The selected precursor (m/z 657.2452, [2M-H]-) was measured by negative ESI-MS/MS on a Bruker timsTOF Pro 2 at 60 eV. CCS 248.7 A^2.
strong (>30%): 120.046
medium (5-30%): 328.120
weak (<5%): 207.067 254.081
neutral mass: 329.1263
formula: C18H19NO5
fragments: 328.120 C18H18NO5-; 120.046 C7H6NO-
class: Benzenoids / Benzene and substituted derivatives
smiles: COc1ccc(C(CC(=O)O)NC(=O)c2ccccc2)cc1OC
